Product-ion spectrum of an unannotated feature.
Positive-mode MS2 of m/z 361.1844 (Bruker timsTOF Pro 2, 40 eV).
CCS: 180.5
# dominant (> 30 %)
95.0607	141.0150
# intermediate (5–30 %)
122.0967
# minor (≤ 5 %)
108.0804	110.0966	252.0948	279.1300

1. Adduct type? [M+H]+
2. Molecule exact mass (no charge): 360.1762
3. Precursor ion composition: C19H23F2N4O+
4. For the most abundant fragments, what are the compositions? 141.0150 C7H3F2O+; 122.0967 C8H12N+; 95.0607 C5H7N2+
5. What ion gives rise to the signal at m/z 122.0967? C8H12N+
6. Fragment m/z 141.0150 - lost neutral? C12H20N4
7. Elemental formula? C19H22F2N4O
8. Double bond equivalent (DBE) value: 10
9. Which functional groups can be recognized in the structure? amide, secondary amine, benzene ring, piperidine, imidazole, aryl fluoride
10. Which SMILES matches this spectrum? Cn1ccnc1CN(C(=O)c1ccc(F)cc1F)C1CC12CCNCC2
